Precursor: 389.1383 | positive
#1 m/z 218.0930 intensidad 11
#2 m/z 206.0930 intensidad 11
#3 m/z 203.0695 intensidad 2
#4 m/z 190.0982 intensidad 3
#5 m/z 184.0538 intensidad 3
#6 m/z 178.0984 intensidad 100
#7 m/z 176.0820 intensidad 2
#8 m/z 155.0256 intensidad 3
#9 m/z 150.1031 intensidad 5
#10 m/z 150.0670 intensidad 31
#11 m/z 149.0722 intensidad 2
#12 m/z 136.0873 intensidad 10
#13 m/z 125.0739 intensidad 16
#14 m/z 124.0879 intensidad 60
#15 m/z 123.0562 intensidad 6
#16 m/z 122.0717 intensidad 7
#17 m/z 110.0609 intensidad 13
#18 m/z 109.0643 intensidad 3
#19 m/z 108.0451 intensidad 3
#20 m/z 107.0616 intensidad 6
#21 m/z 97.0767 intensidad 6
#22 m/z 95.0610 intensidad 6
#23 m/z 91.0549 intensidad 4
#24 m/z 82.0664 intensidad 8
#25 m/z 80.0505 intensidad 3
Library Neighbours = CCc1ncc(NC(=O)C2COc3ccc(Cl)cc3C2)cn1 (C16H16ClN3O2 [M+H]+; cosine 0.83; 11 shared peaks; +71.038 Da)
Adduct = [M+H]+
Candidate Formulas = C11H21N10O2PS (+0.8 ppm), C19H21ClN4O3 (+2.1 ppm), C17H22F6OS (+3.8 ppm); 139 CHNOPSFCl formulas within 10 ppm
Formula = C19H21ClN4O3
Precursor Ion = C19H22ClN4O3+
Groups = amide; lactam; benzene ring; pyrimidine; aryl chloride
Smiles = CCc1ncc(NC(=O)C2CC(=O)N(CCOc3ccccc3Cl)C2)cn1
Instrument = Bruker timsTOF Pro 2
Collision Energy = 60 eV
Ccs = 186.8
